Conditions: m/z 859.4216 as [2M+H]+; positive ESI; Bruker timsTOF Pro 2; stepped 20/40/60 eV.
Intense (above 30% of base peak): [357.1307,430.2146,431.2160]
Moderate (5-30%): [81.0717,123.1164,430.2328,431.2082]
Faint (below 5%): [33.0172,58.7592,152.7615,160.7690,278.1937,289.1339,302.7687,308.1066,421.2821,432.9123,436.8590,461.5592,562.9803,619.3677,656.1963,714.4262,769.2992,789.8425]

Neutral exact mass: 429.2086
Write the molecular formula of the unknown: C23H31N3O3S
Precursor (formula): C46H63N6O6S2+
Which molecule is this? 3-[(3-methylphenyl)sulfamoyl]-N-(2,2,6,6-tetramethylpiperidin-4-yl)benzamide
Identify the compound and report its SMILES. C1C(NC(=O)c2cccc(S(=O)(=O)Nc3cccc(C)c3)c2)CC(C)(C)NC1(C)C
